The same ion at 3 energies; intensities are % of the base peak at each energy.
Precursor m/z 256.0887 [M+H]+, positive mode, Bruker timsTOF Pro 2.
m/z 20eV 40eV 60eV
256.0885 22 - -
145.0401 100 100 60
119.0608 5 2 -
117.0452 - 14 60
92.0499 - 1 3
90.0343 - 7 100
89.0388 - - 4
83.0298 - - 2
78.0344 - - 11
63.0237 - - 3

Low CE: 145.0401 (C8H5N2O+) most intense. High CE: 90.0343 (C6H4N+) most intense.
FORMULA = C14H10FN3O
SMILES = O=C(Nc1ccccc1F)c1cnn2ccccc12
